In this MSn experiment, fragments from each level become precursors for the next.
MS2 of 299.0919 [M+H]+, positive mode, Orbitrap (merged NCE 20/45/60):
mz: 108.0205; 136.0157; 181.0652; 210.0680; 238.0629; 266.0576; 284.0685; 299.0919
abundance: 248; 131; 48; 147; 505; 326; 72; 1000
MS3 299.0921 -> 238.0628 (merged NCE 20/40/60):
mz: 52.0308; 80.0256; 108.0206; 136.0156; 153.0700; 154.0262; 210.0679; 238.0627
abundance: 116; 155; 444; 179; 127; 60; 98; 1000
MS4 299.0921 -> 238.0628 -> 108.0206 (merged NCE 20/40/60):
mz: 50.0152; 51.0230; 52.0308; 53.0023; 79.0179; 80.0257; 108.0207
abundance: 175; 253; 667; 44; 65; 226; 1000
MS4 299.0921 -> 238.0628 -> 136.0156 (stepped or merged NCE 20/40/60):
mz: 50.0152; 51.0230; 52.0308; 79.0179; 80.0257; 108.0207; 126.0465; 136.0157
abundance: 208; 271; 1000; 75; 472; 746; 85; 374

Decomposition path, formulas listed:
C17H15O5+ -(C2H5O2)-> C15H10O3+
Formula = C17H14O5
Np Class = Shikimates and Phenylpropanoids; Flavonoids
Name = Mosloflavone
Smiles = COc1cc2oc(-c3ccccc3)cc(=O)c2c(O)c1OC
Reported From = Muntingia calabura, Mosla soochowensis, Mosla soochouensis and 3 more
